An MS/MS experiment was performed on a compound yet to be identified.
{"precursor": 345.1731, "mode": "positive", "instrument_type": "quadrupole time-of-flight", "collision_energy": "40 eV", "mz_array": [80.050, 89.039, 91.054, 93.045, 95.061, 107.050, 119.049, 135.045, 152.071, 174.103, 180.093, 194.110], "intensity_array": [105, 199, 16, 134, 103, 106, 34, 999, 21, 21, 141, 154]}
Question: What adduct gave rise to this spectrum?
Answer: [M+H]+
Question: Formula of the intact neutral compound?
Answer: C18H21FN4O2
Question: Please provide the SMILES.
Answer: O=C(NCC1CC(F)CN1Cc1cncnc1)c1cccc(CO)c1
